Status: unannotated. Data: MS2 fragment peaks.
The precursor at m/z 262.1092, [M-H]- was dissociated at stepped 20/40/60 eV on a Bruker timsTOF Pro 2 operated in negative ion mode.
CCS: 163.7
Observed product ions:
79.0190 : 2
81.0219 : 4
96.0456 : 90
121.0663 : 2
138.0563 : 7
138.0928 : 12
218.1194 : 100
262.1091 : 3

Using [M-H]-, the arithmetic 262.1092 + 1.0073 gives 263.1165 Da for M.
15 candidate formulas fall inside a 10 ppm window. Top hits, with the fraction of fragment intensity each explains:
C7H17N7O2S +0.1 ppm, 94%
C11H18FNO5 -1.6 ppm, 54%
C14H17NO4 +2.7 ppm, 100%
C9H18ClN5O2 +6.0 ppm, 54%
The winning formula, C14H17NO4, shows a +2.7 ppm deviation and RDBE 7.
Interpretation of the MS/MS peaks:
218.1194 C13H16NO2-, loss of carbon dioxide (CO2)
138.0928 C8H12NO-, loss of C6H4O3
138.0563 C7H8NO2-, loss of C7H8O2
96.0456 C5H6NO-, loss of C9H10O3
81.0219 C4H3NO-, loss of C10H13O3
Suggested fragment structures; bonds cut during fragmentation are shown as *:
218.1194 *c1ccc(CNC(=O)CC2=CCCCC2)o1
138.0928 *NC(=O)CC1=CCCCC1
138.0563 *CC(=O)NCc1ccc(*)o1
96.0456 *NCc1ccc(*)o1
Hit: 5-{[2-(cyclohex-1-en-1-yl)acetamido]methyl}furan-2-carboxylic acid, C14H17NO4, C1CCCC=C1CC(=O)NCc1ccc(C(=O)O)o1
